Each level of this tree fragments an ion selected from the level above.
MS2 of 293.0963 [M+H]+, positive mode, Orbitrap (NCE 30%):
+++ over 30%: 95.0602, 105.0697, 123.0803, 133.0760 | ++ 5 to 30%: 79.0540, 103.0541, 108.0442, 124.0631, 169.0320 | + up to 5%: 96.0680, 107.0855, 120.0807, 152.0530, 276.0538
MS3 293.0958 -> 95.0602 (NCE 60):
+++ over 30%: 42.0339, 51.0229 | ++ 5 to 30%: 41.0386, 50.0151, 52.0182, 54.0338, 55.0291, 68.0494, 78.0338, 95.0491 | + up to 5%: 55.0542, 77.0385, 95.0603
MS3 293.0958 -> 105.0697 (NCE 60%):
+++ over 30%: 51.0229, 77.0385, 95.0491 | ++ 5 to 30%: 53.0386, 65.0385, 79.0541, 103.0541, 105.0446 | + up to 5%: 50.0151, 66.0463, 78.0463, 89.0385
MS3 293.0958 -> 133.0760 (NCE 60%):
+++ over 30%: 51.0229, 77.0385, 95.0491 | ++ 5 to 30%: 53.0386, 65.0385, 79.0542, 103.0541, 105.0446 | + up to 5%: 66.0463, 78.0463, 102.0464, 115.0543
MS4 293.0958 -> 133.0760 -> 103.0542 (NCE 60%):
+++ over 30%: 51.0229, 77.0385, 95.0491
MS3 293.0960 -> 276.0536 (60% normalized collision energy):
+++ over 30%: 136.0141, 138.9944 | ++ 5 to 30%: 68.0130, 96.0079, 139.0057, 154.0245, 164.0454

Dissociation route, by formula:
C14H17N2O3S+ -(C9H10O3S)-> C5H7N2+
C14H17N2O3S+ -(C6H8N2O3S)-> C8H9+
What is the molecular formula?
C14H16N2O3S
What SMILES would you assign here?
Cc1ccc(S(=O)(=O)Nc2nocc2C2CC2)cc1C
